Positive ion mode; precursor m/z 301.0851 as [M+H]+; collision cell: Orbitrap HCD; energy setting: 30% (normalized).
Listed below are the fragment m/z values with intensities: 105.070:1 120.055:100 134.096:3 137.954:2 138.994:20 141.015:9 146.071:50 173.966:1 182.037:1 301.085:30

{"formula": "C15H13ClN4O", "precursor_ion": "C15H14ClN4O+", "fragments": "146.071 C8H8N3+, 138.994 C7H4ClO+, 120.055 C6H6N3+", "groups": "amide, benzene ring, pyridine, aryl chloride", "smiles": "CC(NC(=O)c1ccc(Cl)cc1)c1nnc2ccccn12"}
